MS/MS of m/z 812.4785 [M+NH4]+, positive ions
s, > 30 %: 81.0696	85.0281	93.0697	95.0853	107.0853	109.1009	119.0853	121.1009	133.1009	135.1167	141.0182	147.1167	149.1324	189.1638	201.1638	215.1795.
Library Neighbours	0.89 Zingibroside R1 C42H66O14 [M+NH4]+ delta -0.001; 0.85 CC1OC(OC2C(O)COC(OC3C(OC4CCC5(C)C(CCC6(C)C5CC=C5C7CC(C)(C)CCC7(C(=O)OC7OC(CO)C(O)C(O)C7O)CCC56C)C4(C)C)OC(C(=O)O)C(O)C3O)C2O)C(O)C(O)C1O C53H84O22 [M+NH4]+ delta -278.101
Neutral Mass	794.4453
Formula	C42H66O14
Class	Terpene glycosides
Np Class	Terpenoids / Triterpenoids / Oleanane triterpenoids
Name	Calenduloside G
Smiles	CC1(C)CCC2(C(=O)O)CCC3(C)C(=CCC4C5(C)CCC(OC6OC(C(=O)O)C(O)C(OC7OC(CO)C(O)C(O)C7O)C6O)C(C)(C)C5CCC43C)C2C1
Main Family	Araliaceae
Instrument	Orbitrap ID-X
Collision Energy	60% (normalized)
